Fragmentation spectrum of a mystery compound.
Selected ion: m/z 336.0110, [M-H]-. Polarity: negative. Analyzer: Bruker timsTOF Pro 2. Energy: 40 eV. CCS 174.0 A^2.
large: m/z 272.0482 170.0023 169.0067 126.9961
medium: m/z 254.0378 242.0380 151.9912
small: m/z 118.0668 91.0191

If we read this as [M-H]-, the neutral should be 336.0110 + 1.0073 = 337.0183 Da.
Of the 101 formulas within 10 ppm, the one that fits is C15H12ClNO4S (+2.1 ppm, RDBE 10).
With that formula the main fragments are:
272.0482 C15H11ClNO2-, loss of sulfur dioxide (O2S)
254.0378 C15H9ClNO-, loss of H2O3S
242.0380 C14H9ClNO-, loss of CH2O3S
170.0023 C7H5ClNO2-, loss of C8H6O2S
169.0067 C8H6ClO2-, loss of C7H5NO2S
151.9912 C7H3ClNO-, loss of C8H8O3S
126.9961 C6H4ClO-, loss of C9H7NO3S
Note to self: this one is O=C(NC1CS(=O)(=O)c2ccccc21)c1cc(Cl)ccc1O, C15H12ClNO4S.
